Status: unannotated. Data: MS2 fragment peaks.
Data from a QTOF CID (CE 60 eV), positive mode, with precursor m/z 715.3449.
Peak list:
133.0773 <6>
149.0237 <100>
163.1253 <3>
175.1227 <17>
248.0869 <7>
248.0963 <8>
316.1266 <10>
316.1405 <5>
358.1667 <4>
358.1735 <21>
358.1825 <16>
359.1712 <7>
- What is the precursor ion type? [2M+H]+
- Which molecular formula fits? C19H23N3O4
- Can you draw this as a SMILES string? CC(C)n1cc(C2CN(C(=O)c3cccc4c3OCO4)CC2CO)cn1
